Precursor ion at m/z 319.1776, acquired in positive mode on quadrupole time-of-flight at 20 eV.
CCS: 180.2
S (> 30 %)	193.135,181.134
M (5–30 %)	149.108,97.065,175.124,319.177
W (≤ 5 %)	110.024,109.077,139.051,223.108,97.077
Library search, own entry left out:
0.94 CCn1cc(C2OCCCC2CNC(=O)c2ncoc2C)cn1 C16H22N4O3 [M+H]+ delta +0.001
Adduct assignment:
[M+H]+
From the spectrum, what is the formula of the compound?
C16H22N4O3
Main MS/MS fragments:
193.135 C11H17N2O+; 181.134 C10H17N2O+; 175.124 C11H15N2+; 149.108 C9H13N2+; 139.051 C6H7N2O2+; 110.024 C5H4NO2+; 109.077 C6H9N2+; 97.065 C6H9O+
Annotation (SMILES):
CCn1cc(C2OCCCC2CNC(=O)c2ocnc2C)cn1
